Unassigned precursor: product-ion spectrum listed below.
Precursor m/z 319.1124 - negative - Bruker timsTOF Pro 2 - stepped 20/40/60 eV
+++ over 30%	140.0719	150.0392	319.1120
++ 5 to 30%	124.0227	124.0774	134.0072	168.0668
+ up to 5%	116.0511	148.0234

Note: [M-H]- assumed; M = 319.1124 + 1.0073 = 320.1197 Da.
Taking C16H20N2O3S from the 55 candidates at 10 ppm (+0.7 ppm error, RDBE 8).
Interpreting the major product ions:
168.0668 C8H10NO3-, loss of C8H9NS
150.0392 C8H8NS-, loss of C8H11NO3
140.0719 C7H10NO2-, loss of C9H9NOS
134.0072 C7H4NS-, loss of C9H15NO3
124.0774 C7H10NO-, loss of C9H9NO2S
Fragment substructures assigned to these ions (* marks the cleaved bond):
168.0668 *C(=O)CN1CCCC(C(=O)O)C1
150.0392 *N1CCSc2ccccc21
140.0719 *CN1CCCC(C(=O)O)C1
The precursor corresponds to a C16H20N2O3S species with structure C1C(C(=O)O)CCCN1CC(=O)N1CCSc2ccccc21.
